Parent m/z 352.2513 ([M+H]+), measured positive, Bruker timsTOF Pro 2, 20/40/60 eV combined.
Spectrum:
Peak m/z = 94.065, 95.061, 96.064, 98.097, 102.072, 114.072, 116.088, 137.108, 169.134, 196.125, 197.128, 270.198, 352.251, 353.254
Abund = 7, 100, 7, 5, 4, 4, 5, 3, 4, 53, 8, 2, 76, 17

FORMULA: C18H30FN5O
GROUPS: amide, tertiary amine, pyrrolidine, imidazole
SMILES: C(NC(=O)CN(C)CC1CC(F)CN1Cc1nccn1C)C1CCC1
